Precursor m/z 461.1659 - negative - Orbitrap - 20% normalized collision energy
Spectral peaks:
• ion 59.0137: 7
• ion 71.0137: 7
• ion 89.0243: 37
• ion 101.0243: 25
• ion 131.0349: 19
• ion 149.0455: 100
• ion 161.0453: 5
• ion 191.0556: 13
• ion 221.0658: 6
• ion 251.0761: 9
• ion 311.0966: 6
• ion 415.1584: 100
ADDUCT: [M+HCOO]-
CANDIDATE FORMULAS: C19H28O10 (-1.3 ppm), C12H25FN6O9 (+2.4 ppm), C13H24ClF3N8O2 (+3.4 ppm), C14H30FN4O5PS (+4.4 ppm); 72 CHNOPSFCl formulas within 5 ppm
FORMULA: C19H28O10
FRAGMENTS: 415.1584 C19H27O10-; 251.0761 C9H15O8-; 191.0556 C7H11O6-; 149.0455 C5H9O5-; 131.0349 C5H7O4-; 101.0243 C4H5O3-; 89.0243 C3H5O3-; 71.0137 C3H3O2-
CLASS: Organooxygen compounds / Carbohydrates and carbohydrate conjugates
NP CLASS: Shikimates and Phenylpropanoids > Phenylethanoids (C6-C2)
SMILES: OCC1(O)COC(OCC2OC(OCCc3ccccc3)C(O)C(O)C2O)C1O
NAME: Icariside D1
REPORTED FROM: Atractylodes lancea, Atractylodes japonica, among others
